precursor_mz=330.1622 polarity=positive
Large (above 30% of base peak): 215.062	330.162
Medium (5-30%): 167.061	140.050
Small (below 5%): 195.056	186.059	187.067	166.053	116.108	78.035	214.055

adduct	[M+H]+
candidate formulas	C18H20FN3O2 (+2.9 ppm), C12H22F3N3O4 (-4.0 ppm), C14H29Cl2NO3 (+7.5 ppm), C11H17F2N9O (+7.6 ppm), C13H23N5O3S (+8.4 ppm); 41 CHNOPSFCl formulas within 10 ppm
formula	C18H20FN3O2
precursor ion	C18H21FN3O2+
fragments	215.062 C12H8FN2O+; 186.059 C11H7FN2+
name	3-[(2R,6S)-2,6-dimethylmorpholine-4-carbonyl]-N-(2-fluorophenyl)pyridin-2-amine
smiles	CC1CN(C(=O)c2cccnc2Nc2ccccc2F)CC(C)O1
instrument	Bruker timsTOF Pro 2
collision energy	stepped 20/40/60 eV
ccs	181.5
